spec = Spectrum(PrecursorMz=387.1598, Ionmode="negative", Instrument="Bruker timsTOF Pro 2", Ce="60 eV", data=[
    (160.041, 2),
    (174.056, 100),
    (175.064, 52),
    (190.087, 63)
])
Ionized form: [M-H]-. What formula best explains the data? C20H25ClN4O2. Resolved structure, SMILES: CC(C)(C)c1ccc(O)c(NC(=O)c2nc(N3CCCCC3)ncc2Cl)c1.
